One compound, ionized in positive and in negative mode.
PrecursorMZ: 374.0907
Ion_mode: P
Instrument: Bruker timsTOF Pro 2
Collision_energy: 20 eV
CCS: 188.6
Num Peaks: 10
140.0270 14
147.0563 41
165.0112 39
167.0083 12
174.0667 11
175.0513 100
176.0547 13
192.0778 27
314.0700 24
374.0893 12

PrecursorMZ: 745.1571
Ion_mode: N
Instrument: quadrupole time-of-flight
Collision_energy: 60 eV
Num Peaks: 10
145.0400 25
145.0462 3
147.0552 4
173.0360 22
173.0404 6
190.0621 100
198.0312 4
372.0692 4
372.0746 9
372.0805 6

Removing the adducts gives 373.0834 from 374.0907 as [M+H]+, 373.0822 from 745.1571 as [2M-H]-.
Q: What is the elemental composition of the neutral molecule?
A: C18H16ClN3O4
Q: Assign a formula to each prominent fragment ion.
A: from the [2M-H]- precursor, 190.0621 C9H8N3O2-, 173.0360 C9H5N2O2-, 147.0552 C8H7N2O-, 145.0400 C8H5N2O-
Q: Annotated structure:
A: O=C(O)CC(NC(=O)Cn1c(=O)[nH]c2ccccc21)c1cccc(Cl)c1
